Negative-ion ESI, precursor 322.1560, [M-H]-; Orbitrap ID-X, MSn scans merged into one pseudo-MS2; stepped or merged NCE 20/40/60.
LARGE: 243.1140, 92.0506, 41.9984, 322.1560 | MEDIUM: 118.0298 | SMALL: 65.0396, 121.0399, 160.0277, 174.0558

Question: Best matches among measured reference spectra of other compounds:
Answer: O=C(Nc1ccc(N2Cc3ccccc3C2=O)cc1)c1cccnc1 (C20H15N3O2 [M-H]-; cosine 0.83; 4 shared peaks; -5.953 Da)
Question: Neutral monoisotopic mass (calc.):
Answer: 323.1634
Question: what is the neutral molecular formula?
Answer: C19H21N3O2
Question: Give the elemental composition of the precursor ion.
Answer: C19H20N3O2-
Question: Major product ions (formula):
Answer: 243.1140 C14H15N2O2-; 118.0298 C7H4NO-; 92.0506 C6H6N-; 41.9984 CNO-
Question: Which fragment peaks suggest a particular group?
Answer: 41.9984 = cyanate
Question: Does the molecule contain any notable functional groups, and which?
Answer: amide; benzene ring; pyridine
Question: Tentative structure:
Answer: O=C(Nc1cccc(C(=O)NC2CCCCC2)c1)c1cccnc1
